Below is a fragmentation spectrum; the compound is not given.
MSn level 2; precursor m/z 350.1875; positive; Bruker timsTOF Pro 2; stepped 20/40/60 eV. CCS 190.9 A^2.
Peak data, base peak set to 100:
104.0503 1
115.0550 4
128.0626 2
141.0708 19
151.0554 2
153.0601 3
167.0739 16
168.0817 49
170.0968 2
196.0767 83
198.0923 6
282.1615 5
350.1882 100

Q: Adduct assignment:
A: [M+H]+
Q: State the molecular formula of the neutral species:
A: C21H23N3O2
Q: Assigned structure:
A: N1(C(=O)C2CC2)CCN(C(=O)c2ccc(-c3ccccc3)nc2C)CC1
